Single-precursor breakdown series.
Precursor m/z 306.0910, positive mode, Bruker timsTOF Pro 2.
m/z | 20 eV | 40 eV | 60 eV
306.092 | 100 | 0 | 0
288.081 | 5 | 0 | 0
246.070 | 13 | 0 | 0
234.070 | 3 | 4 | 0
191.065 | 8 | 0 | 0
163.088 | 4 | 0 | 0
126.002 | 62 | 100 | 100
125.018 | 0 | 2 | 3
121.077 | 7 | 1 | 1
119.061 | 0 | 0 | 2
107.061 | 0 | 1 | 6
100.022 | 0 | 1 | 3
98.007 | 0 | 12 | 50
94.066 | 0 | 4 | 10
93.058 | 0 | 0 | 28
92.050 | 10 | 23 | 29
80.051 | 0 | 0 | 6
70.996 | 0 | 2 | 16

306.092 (C14H16N3O3S+) rules the low-energy spectrum, and 126.002 (C5H4NOS+) rules the high-energy one.
ADDUCT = [M+H]+
FRAGMENTS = 246.070 C12H12N3OS+, 126.002 C5H4NOS+, 98.007 C4H4NS+, 94.066 C6H8N+, 93.058 C6H7N+, 92.050 C6H6N+
FORMULA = C14H15N3O3S
SMILES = Cc1ncsc1C(=O)N(CCC(=O)O)Cc1cccnc1
